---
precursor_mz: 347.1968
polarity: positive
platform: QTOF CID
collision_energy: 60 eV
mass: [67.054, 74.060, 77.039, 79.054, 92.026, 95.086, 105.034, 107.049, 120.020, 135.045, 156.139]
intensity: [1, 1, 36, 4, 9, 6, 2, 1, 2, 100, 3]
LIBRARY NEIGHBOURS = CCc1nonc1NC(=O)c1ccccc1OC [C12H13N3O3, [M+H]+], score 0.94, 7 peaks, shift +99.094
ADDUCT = [M+H]+
FORMULA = C19H26N2O4
PRECURSOR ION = C19H27N2O4+
NAME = 2-methoxy-N-(2-{1-oxa-4-azaspiro[5.5]undecan-4-yl}-2-oxoethyl)benzamide
SMILES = COc1ccccc1C(=O)NCC(=O)N1CCOC2(CCCCC2)C1
